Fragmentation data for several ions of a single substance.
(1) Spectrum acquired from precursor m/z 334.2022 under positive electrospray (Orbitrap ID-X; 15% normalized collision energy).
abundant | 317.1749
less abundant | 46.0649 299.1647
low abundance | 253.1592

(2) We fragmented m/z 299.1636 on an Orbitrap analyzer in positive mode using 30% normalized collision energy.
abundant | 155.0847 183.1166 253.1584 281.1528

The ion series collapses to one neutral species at 316.1684 from 334.2022 as [M+NH4]+, 316.1669 from 299.1636 as [M+H-H2O]+.
Based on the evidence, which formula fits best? C19H24O4. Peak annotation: from the [M+NH4]+ precursor, 317.1749 C19H25O4+; 299.1647 C19H23O3+; 253.1592 C18H21O+. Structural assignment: C=CC1(C)C=C2C(=O)OC(=O)C3=C(CCCC3(C)C)C2(O)CC1.
